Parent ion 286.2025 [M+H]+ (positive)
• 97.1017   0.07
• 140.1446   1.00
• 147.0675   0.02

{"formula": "C16H23N5", "fragments": "140.1446 C9H18N+; 97.1017 C7H13+", "smiles": "CN(Cc1nnnn1-c1ccccc1)C1CCCCCC1", "instrument": "Bruker timsTOF Pro 2", "collision_energy": "20/40/60 eV combined", "ccs": "249.2"}
